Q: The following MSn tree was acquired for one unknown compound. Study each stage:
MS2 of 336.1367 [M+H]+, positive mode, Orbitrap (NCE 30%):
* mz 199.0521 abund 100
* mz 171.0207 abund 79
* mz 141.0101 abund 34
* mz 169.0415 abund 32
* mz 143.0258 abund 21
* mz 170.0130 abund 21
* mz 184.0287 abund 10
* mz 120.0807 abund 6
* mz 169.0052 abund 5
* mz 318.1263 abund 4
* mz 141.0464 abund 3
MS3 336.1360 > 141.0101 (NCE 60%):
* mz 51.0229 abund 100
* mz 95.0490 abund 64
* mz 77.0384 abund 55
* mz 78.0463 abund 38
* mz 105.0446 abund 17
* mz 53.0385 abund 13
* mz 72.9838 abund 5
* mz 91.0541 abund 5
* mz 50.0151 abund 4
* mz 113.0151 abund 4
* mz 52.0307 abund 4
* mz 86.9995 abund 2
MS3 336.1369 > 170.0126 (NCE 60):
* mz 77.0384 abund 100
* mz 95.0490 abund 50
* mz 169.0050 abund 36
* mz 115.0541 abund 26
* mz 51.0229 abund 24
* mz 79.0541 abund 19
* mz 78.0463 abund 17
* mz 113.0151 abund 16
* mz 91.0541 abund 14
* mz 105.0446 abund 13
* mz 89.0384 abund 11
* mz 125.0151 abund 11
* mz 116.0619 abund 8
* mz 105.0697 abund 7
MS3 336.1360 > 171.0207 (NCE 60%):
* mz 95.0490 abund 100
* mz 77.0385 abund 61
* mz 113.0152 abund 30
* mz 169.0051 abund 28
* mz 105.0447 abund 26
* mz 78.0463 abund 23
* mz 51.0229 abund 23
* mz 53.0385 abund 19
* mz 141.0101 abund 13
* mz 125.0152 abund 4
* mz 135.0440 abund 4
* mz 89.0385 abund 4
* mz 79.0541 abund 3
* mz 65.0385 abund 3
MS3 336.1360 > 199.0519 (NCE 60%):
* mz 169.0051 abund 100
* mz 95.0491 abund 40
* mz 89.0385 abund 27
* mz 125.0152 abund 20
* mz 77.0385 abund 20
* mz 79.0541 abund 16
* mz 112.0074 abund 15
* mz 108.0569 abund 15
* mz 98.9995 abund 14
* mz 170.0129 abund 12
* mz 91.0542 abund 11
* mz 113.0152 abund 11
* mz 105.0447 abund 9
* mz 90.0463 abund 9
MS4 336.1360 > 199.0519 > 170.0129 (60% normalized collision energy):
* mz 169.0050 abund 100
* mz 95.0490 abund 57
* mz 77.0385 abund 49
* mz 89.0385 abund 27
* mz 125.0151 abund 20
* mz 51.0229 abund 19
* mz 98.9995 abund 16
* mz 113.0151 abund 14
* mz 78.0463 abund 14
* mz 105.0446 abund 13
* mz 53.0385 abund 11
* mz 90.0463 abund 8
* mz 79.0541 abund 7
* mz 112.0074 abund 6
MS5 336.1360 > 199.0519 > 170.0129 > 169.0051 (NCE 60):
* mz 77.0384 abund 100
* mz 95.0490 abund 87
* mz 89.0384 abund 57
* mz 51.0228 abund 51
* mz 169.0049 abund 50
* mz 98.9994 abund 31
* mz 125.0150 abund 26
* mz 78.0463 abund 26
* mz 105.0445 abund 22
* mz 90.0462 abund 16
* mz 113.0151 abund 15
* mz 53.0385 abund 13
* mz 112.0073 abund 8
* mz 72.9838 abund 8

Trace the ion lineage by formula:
C18H23ClNO3+ -(C11H17NO2)-> C7H6ClO+
C18H23ClNO3+ -(C10H16NO)-> C8H7ClO2+
C18H23ClNO3+ -(C10H15NO)-> C8H8ClO2+
C18H23ClNO3+ -(C8H11NO)-> C10H12ClO2+ -(C2H5)-> C8H7ClO2+ -(H)-> C8H6ClO2+
1. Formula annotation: C18H22ClNO3
2. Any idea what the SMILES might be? CCOc1c(CNCC(O)c2ccccc2)cc(Cl)cc1OC
